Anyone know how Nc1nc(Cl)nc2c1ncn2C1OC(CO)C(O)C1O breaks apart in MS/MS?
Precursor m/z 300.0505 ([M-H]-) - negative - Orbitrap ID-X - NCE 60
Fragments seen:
mass/charge	rel_int	assignment
66.0094	22.0
132.0313	100.0	C5H2N5-
168.0078	5.3	C5H3ClN5-
